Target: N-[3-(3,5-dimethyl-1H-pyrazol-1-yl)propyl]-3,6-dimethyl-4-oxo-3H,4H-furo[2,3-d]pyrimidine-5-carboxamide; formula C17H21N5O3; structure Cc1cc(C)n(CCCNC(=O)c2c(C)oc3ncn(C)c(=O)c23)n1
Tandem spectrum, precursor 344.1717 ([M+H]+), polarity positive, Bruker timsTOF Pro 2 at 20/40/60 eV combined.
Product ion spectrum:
MZ: [191.0457, 248.1033, 344.1718, 190.0616, 137.1081, 220.0720, 150.0194, 109.0767]
intensity: [100, 49, 46, 20, 15, 9, 6, 5]
Collision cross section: 180.7
